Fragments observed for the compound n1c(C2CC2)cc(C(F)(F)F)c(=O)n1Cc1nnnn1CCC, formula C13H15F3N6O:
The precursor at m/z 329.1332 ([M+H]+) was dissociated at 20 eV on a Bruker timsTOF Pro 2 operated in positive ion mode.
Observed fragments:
strong (>30%): 217.0591 [C9H8F3N2O+] 244.0700 329.1339 [C13H16F3N6O+]
medium (5-30%): 189.0404 286.1169 287.0871 [C10H10F3N6O+]
weak (<5%): 97.0768 170.0420 [C8H6F2NO+] 188.0326 [C8H5F3NO+] 197.0529 [C9H7F2N2O+] 205.0594 [C8H8F3N2O+] 281.1218
